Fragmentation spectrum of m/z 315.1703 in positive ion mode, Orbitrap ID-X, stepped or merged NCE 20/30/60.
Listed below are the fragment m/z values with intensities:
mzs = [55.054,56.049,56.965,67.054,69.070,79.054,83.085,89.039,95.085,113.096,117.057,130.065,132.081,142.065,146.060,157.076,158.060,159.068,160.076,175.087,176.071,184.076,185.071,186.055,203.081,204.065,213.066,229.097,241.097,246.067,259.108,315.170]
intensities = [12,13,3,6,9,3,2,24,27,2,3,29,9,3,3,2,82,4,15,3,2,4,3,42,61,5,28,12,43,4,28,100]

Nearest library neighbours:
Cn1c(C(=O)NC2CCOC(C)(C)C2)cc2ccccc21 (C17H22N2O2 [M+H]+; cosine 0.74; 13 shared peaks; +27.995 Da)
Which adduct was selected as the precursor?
[M+H]+
MONOISOTOPIC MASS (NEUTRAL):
314.1630
Which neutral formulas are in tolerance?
C18H22N2O3 (-0.1 ppm), C10H24ClFN6O2 (-1.0 ppm), C14H26F3O2P (+2.5 ppm); 17 CHNOPSFCl formulas within 5 ppm
Give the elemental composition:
C18H22N2O3
Output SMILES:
Cn1c(=O)cc(C(=O)NC2CCOC(C)(C)C2)c2ccccc21
